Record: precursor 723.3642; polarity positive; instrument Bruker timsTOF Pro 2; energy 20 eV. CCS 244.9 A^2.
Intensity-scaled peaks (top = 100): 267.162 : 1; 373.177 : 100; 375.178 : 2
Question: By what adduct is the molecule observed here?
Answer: [2M+Na]+
Question: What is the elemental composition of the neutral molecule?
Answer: C16H23FN6O2
